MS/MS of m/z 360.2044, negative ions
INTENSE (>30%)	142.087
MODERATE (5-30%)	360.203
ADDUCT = [M-H]-
FORMULA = C18H27N5O3
GROUPS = carboxylic acid; urea; piperidine; pyrrolidine; pyrimidine
SMILES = Cc1cc(CNC(=O)N2CCCC(C)(C(=O)O)C2)nc(N2CCCC2)n1
NAME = 3-methyl-1-({[6-methyl-2-(pyrrolidin-1-yl)pyrimidin-4-yl]methyl}carbamoyl)piperidine-3-carboxylic acid
INSTRUMENT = Bruker timsTOF Pro 2
COLLISION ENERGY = 20 eV
CCS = 195.9
